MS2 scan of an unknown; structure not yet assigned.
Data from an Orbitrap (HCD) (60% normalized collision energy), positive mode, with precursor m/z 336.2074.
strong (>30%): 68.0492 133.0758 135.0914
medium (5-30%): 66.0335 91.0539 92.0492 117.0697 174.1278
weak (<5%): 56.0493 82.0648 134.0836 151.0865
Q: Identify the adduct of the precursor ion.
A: [M+H]+
Q: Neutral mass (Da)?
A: 335.1998
Q: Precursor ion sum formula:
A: C21H26N3O+
Q: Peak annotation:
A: 135.0914 C8H11N2+, 133.0758 C8H9N2+, 68.0492 C4H6N+
Q: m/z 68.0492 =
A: C4H6N+
Q: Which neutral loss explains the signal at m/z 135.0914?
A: C13H15NO
Q: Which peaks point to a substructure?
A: 91.0539 = benzyl/tropylium
Q: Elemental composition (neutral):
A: C21H25N3O
Q: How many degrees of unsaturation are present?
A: 11
Q: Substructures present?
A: amide; benzene ring; piperidine; pyrimidine
Q: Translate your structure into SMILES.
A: Cc1cc(C(=O)N2CCC(Cc3ccccc3)CC2)nc(C2CC2)n1
